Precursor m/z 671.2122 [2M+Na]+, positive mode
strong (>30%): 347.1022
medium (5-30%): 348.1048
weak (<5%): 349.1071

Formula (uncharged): C18H16N2O4. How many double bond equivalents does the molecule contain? 12. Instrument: Bruker timsTOF Pro 2. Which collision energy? stepped 20/40/60 eV. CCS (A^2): 247.9.
